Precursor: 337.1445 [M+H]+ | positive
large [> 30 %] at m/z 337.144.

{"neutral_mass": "336.1375", "formula": "C22H16N4", "instrument": "Orbitrap ID-X", "collision_energy": "NCE 20%"}
